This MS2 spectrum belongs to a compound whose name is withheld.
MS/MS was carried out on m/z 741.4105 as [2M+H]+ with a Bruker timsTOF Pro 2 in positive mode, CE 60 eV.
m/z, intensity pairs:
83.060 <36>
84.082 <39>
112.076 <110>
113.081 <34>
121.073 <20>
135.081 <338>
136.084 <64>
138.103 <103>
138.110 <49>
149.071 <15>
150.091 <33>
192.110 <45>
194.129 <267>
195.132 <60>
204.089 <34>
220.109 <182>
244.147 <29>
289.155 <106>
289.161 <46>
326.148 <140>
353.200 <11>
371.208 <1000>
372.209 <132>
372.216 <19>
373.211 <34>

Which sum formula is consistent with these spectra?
C20H26N4O3
Deduced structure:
CCN1C(=O)CC(C(=O)NCc2cc(C)cc(OC)c2)C1c1nccn1C
